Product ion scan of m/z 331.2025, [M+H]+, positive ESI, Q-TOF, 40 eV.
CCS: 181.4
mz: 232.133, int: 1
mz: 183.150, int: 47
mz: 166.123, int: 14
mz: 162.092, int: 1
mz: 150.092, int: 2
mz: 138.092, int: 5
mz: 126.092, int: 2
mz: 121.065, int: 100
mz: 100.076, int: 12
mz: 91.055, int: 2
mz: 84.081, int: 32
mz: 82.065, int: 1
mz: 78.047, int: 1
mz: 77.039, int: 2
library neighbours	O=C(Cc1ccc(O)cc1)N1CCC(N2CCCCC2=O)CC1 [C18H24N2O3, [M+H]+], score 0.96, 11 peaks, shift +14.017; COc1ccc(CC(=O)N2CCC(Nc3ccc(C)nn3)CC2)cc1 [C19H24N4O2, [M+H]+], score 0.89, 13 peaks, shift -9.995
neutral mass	330.1943
formula	C19H26N2O3
precursor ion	C19H27N2O3+
diagnostic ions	121.065 = methoxybenzyl; 91.055 = benzyl/tropylium; 84.081 = tetrahydropyridinium (piperidine type)
smiles	COc1ccc(CC(=O)N2CCC(N3CCCCC3=O)CC2)cc1
